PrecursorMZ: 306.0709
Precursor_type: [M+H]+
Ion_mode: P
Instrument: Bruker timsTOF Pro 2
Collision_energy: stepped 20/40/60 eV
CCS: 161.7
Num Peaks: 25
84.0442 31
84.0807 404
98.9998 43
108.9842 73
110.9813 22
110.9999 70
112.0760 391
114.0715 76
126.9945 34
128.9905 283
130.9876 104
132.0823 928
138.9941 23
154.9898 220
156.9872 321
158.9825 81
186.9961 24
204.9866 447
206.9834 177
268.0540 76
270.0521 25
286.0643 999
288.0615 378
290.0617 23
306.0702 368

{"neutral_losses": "FH (hydrogen fluoride) to 286.0643", "formula": "C13H14ClF2NO3", "groups": "amide; alcohol; benzene ring; piperidine; aryl chloride", "smiles": "O=C(c1cc(Cl)ccc1OC(F)F)N1CCC(O)CC1", "name": "1-[5-chloro-2-(difluoromethoxy)benzoyl]piperidin-4-ol"}
